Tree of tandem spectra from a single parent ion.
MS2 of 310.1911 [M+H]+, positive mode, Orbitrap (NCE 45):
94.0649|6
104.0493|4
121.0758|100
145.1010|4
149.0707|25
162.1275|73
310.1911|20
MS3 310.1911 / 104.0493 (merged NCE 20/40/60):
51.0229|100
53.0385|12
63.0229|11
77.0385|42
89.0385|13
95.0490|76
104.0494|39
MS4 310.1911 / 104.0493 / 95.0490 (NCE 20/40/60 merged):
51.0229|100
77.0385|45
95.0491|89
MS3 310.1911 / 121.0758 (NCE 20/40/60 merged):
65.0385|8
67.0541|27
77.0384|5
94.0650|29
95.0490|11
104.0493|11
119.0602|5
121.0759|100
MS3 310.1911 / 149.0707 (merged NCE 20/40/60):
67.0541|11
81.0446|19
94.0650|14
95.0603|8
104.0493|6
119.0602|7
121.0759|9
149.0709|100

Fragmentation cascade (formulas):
C19H24N3O+, minus C12H18N2O gives C7H6N+
C19H24N3O+, minus C12H15NO gives C7H9N2+
C19H24N3O+, minus C11H15N gives C8H9N2O+
formula	C19H23N3O
smiles	O=C(C1CCc2nc[nH]c2C1)N1CCC(Cc2ccccc2)C1
